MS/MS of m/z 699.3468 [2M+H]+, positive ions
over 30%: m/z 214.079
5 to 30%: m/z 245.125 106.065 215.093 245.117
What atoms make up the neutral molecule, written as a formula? C17H21F2N5O. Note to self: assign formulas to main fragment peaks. 215.093 C11H11N4O+, 214.079 C9H10F2N3O+, 106.065 C7H8N+. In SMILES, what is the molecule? CC1CC(C(F)F)n2ncc(C(=O)N(C)C(C)c3cccnc3)c2N1. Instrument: Bruker timsTOF Pro 2. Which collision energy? 60 eV. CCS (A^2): 245.4.
